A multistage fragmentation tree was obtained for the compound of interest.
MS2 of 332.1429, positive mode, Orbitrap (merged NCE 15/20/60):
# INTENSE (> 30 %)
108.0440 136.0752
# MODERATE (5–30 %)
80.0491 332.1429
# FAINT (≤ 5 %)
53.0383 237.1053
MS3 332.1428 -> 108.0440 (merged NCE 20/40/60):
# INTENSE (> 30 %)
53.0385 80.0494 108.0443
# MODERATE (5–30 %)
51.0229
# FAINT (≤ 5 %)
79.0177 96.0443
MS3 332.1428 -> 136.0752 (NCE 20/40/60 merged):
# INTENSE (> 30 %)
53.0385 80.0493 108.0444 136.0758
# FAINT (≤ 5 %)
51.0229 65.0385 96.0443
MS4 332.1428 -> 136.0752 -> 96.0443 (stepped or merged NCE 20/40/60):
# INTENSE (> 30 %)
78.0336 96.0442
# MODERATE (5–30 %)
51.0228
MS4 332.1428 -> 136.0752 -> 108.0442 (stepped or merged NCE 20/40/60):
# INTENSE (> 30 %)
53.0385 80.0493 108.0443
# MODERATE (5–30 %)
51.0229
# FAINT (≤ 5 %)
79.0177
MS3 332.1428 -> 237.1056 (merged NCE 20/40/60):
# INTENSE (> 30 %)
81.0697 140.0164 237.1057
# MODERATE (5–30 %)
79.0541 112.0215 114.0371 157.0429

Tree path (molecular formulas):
C17H22N3O2S+ -(C11H16N2OS)-> C6H6NO+
C17H22N3O2S+ -(C9H12N2OS)-> C8H10NO+ -(C3H4)-> C5H6NO+
C17H22N3O2S+ -(C9H12N2OS)-> C8H10NO+ -(C2H4)-> C6H6NO+
{"adduct": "[M+H]+", "formula": "C17H21N3O2S", "smiles": "CCn1cc(CN2CCN(C(=O)c3cccs3)CC2)ccc1=O", "name": "1-ETHYL-5-{[4-(THIOPHENE-2-CARBONYL)PIPERAZIN-1-YL]METHYL}-1,2-DIHYDROPYRIDIN-2-ONE"}
